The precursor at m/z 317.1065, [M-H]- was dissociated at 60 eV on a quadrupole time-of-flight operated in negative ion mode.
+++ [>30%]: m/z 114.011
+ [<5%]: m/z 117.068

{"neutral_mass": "318.1135", "precursor_ion": "C17H18ClN2O2-", "fragments": "114.011 C5H5ClN-", "formula": "C17H19ClN2O2", "rdbe": "9", "groups": "amide; benzene ring; aryl chloride", "smiles": "Cn1cc(Cl)cc1C(=O)NCC1CCOC1c1ccccc1"}
